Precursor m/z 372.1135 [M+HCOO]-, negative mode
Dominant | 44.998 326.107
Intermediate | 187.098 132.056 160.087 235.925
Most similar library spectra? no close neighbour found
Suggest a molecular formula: C16H17N5OS
Which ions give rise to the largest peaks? 326.107 C16H16N5OS-; 132.056 C7H6N3-
Losses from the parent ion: CH2O2 (formic acid from the adduct) to 326.107
functional_groups: urea, thiophene, pyrazole, pyrimidine
Resolved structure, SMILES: Cc1cc2ncc3c(n2n1)CCN(C(=O)NCc1cccs1)C3
Instrument: Orbitrap ID-X
CE: stepped or merged NCE 15/20/60
